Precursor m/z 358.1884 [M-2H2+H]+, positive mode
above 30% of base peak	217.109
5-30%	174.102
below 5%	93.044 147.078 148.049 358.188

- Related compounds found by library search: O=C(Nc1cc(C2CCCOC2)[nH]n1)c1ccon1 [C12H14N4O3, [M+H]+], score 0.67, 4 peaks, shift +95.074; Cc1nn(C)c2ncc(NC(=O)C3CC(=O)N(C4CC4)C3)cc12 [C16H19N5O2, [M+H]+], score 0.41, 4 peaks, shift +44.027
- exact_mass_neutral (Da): 361.2114
- Formula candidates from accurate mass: C18H27N5O3 (+2.9 ppm), C18H27F4N3 (-4.7 ppm), C13H28ClN9O (+5.2 ppm), C12H28N9O2P (+5.7 ppm), C17H31NO7 (+6.6 ppm); 25 CHNOPSFCl formulas within 10 ppm
- Which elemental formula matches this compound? C18H27N5O3
- Neutral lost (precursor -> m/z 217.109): C7H11NO2
- SMILES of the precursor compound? Cc1cc(CNC(=O)N2CCCC(C)(C(=O)O)C2)nc(N2CCCC2)n1
- Instrument: Bruker timsTOF Pro 2
- Which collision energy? stepped 20/40/60 eV
- CCS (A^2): 177.3
